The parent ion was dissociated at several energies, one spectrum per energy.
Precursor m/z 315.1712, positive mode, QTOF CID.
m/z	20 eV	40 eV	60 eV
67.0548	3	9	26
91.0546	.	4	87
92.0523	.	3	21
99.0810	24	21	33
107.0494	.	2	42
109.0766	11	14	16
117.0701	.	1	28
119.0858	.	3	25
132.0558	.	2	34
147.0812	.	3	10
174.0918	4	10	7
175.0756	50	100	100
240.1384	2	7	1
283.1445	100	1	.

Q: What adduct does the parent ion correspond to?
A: [M+H]+
Q: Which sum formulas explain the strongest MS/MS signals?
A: 283.1445 C17H19N2O2+; 132.0558 C9H8O+; 119.0858 C9H11+; 117.0701 C9H9+; 109.0766 C6H9N2+; 107.0494 C7H7O+; 99.0810 C6H11O+; 91.0546 C7H7+
Q: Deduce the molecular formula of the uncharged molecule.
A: C18H22N2O3
Q: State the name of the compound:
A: 3-[3-(1-methoxycyclopentyl)-1,2,4-oxadiazol-5-yl]-5,6,7,8-tetrahydronaphthalen-2-ol
Q: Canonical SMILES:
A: COC1(c2noc(-c3cc4c(cc3O)CCCC4)n2)CCCC1
